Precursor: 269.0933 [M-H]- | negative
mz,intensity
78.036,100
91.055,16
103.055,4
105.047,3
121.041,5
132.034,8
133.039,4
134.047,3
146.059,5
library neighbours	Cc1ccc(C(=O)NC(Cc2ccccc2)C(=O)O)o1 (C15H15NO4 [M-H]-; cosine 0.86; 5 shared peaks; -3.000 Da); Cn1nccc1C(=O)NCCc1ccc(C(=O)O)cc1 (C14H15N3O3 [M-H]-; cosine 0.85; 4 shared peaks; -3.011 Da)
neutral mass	270.1004
formula	C15H14N2O3
smiles	O=C(NC(Cc1ccccc1)C(=O)O)c1cccnc1
name	3-phenyl-2-[(pyridin-3-yl)formamido]propanoic acid
instrument	Bruker timsTOF Pro 2
collision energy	40 eV
ccs	163.3
